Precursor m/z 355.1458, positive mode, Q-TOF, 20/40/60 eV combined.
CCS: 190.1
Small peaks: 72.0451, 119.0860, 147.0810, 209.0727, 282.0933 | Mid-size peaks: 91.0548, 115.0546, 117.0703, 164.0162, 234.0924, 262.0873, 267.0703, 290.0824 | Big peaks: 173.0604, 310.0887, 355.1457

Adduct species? [M+H]+. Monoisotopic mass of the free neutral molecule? 354.1380. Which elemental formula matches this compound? C20H19FN2O3. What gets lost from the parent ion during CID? C2H7N (dimethylamine or ethylamine) to 310.0887. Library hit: N-[5-(dimethylcarbamoyl)-2-fluorophenyl]-3,7-dimethyl-1-benzofuran-2-carboxamide. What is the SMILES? Cc1c(C(=O)Nc2cc(C(=O)N(C)C)ccc2F)oc2c(C)cccc12.
